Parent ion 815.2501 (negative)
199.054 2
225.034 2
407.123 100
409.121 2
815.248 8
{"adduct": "[2M-H]-", "neutral_mass": "408.1290", "formula": "C18H24N4O3S2", "smiles": "CCC1CCc2nc(NC(=O)NCc3ccc(S(N)(=O)=O)cc3C)sc2C1", "instrument": "Bruker timsTOF Pro 2", "collision_energy": "20 eV", "ccs": "276.2"}
